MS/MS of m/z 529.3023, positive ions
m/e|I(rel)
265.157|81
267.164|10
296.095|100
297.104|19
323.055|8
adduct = [2M+H]+
neutral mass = 264.1474
formula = C14H20N2O3
instrument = Bruker timsTOF Pro 2
collision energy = 20 eV
ccs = 223.1
